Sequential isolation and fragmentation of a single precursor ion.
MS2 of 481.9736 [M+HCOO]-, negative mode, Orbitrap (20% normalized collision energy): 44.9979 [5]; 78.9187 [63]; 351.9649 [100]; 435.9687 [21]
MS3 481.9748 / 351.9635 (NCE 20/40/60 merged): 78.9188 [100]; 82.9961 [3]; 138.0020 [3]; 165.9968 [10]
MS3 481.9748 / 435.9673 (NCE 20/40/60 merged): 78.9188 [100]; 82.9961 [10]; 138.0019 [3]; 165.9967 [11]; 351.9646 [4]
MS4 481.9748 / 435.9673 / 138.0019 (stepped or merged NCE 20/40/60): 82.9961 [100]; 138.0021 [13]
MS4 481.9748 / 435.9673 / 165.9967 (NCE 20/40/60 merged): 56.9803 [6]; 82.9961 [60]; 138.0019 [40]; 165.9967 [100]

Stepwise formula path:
C19H17BrNO5S2-, minus C5H6O2S gives C14H11BrNO3S-
C19H17BrNO5S2-, minus CH2O2 gives C18H15BrNO3S2-, minus C12H11BrO2S gives C6H4NOS-
C19H17BrNO5S2-, minus CH2O2 gives C18H15BrNO3S2-, minus C11H11BrOS gives C7H4NO2S-
Formula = C18H16BrNO3S2
Smiles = COc1ccc(Br)c(C(=O)NCC(O)(c2ccsc2)c2cccs2)c1
